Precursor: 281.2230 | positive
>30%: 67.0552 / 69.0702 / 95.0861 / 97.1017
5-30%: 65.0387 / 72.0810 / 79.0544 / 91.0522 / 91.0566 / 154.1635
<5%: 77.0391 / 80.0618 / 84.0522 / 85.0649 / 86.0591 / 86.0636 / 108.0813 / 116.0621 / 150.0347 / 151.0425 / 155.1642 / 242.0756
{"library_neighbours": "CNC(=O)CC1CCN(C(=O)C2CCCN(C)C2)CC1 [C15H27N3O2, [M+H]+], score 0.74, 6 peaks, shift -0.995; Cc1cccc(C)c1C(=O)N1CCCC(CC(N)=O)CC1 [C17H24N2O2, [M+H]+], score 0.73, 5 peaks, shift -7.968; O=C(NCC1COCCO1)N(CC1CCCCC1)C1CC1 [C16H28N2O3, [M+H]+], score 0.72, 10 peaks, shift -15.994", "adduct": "[M+H]+", "formula": "C16H28N2O2", "fragments": "97.1017 C7H13+, 95.0861 C7H11+, 72.0810 C4H10N+, 69.0702 C5H9+, 67.0552 C5H7+", "smiles": "O=C(NC1CCOCC1)N(CC1CCCCC1)C1CC1", "instrument": "Bruker timsTOF Pro 2", "collision_energy": "60 eV", "ccs": "170.9"}
